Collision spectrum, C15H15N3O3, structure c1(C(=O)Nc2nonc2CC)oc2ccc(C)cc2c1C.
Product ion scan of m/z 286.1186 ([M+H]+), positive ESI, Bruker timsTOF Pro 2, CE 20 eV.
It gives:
119.0867 (4) C9H11+, 147.0810 (17) C10H11O+
173.0604 (100) C11H9O2+, 215.0822 (11)
241.0983 (7), 256.1209 (7)
286.1196 (21) C15H16N3O3+
